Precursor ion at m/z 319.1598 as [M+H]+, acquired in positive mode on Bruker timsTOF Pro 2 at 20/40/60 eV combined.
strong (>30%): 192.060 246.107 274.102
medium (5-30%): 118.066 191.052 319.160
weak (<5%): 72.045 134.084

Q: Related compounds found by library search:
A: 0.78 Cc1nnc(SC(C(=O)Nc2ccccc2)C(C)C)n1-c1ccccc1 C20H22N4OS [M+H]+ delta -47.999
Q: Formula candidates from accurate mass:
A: C15H27ClN2OS (-2.3 ppm), C16H28ClO2P (+3.1 ppm), C16H22N4OS (+3.4 ppm), C18H20F2N2O (-5.8 ppm), C13H26N4OS2 (-7.2 ppm); 33 CHNOPSFCl formulas within 10 ppm
Q: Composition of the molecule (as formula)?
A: C16H22N4OS
Q: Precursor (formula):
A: C16H23N4OS+
Q: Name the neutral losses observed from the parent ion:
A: C2H7N (dimethylamine or ethylamine) to 274.102
Q: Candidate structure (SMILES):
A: Cc1ccc(-c2nnc(SC(C(=O)N(C)C)C(C)C)[nH]2)cc1
